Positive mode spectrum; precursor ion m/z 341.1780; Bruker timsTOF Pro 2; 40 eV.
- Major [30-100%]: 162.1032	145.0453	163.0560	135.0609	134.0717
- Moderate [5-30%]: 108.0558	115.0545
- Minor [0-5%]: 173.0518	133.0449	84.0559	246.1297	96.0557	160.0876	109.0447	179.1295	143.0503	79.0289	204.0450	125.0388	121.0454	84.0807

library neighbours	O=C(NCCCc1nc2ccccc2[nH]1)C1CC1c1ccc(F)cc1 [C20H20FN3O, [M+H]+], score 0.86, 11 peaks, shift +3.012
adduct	[M+H]+
neutral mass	340.1699
formula	C19H21FN4O
precursor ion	C19H22FN4O+
smiles	c1cc(F)ccc1C1CC1C(=O)NC1CCCN(c2ncccn2)C1
